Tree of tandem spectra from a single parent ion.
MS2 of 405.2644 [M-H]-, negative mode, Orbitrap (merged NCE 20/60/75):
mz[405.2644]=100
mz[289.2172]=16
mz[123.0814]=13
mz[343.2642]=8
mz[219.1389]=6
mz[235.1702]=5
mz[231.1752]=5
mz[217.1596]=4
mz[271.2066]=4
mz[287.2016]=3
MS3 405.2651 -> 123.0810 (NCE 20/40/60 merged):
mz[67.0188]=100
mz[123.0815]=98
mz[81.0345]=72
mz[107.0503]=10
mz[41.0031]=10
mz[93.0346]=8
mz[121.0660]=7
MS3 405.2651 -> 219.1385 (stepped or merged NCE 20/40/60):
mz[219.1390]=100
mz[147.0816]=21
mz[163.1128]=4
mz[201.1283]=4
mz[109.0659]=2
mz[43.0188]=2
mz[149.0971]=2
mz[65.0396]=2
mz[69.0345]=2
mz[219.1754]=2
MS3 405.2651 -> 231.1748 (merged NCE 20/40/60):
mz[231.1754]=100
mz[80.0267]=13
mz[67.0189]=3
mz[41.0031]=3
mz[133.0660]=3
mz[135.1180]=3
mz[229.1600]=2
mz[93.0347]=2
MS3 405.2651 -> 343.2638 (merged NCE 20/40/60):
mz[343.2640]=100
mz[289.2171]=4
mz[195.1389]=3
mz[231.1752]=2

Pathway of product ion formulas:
C24H37O5- -(C16H26O4)-> C8H11O-
C24H37O5- -(C10H18O3)-> C14H19O2-
C24H37O5- -(C8H14O4)-> C16H23O-
C24H37O5- -(CH2O3)-> C23H35O2-
- Suggest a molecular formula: C24H38O5
- Proposed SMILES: CC(CCC(=O)O)C1CCC2C3C(=O)CC4CC(O)CCC4(C)C3CC(O)C12C
- Library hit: 3alpha,12alpha-Dihydroxy-7-ketocholanic acid
